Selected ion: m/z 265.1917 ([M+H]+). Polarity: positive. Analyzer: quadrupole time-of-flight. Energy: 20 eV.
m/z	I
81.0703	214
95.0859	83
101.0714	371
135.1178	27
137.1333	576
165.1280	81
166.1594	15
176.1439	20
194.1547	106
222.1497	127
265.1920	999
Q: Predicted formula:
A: C15H24N2O2
Q: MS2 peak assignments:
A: 137.1333 C10H17+, 101.0714 C4H9N2O+, 81.0703 C6H9+
Q: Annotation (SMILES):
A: C1CCC2CCC(C(=O)N3CC(=O)N(C)C3)CC2C1
